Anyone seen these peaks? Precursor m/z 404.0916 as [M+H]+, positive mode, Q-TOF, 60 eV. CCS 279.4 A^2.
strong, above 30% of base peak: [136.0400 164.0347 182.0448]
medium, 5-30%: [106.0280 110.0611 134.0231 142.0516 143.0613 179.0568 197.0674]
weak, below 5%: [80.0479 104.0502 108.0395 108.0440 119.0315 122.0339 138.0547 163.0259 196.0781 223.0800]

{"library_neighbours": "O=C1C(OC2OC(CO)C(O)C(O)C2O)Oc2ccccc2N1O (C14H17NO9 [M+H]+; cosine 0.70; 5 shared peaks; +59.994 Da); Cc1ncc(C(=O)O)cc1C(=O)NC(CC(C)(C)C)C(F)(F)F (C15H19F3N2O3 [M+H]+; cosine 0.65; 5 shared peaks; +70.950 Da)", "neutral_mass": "403.0838", "candidate_formulas": "C18H17N3O6S (+1.3 ppm), C11H17F3N5O6P (-6.3 ppm), C18H24Cl2NO3P (-6.9 ppm), C15H27Cl2NO3S2 (+8.4 ppm); 191 CHNOPSFCl formulas within 10 ppm", "formula": "C18H17N3O6S", "precursor_ion": "C18H18N3O6S+", "fragments": "182.0448 C8H8NO4+; 164.0347 C8H6NO3+; 143.0613 C9H7N2+; 136.0400 C7H6NO2+; 134.0231 C7H4NO2+", "smiles": "OC(=O)c1cc(NS(=O)(=O)c2cnn(-c3ccccc3)c2)c(OC)c(OC)c1"}
